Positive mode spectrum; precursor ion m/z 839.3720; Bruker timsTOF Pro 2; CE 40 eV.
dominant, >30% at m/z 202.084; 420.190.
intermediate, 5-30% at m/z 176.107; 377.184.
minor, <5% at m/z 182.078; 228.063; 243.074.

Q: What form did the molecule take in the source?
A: [2M+H]+
Q: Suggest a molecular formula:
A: C22H24F3N3O2
Q: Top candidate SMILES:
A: CC(C)C(=O)Nc1cccc(CNC(=O)N2CCc3cccc(C(F)(F)F)c3C2)c1
